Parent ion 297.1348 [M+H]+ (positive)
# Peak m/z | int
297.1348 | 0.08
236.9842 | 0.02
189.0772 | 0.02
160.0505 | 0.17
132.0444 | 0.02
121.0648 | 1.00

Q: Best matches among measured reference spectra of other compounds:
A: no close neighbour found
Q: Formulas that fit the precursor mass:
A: C8H18ClFN8O (-0.3 ppm), C16H16N4O2 (+0.7 ppm), C12H21FO7 (+1.3 ppm), C13H25FO2S2 (-1.6 ppm), C10H22Cl2N6 (-2.6 ppm); 14 CHNOPSFCl formulas within 5 ppm
Q: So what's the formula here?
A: C16H16N4O2
Q: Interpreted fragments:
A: 160.0505 C8H6N3O+; 121.0648 C8H9O+
Q: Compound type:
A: Organoheterocyclic compounds > Benzotriazoles
Q: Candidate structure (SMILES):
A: COc1ccc(CNC(=O)c2ccc3c(c2)nnn3C)cc1
Q: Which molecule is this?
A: N-[(4-METHOXYPHENYL)METHYL]-1-METHYL-1H-1,2,3-BENZOTRIAZOLE-5-CARBOXAMIDE
Q: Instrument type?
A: Orbitrap ID-X
Q: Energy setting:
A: NCE 30%
